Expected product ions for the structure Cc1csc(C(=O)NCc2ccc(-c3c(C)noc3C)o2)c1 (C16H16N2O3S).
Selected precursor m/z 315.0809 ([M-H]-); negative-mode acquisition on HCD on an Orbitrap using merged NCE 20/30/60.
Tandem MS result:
41.9980	457
56.9798	172
97.0111	1000
125.0349	149
162.0549	170
315.0800	485
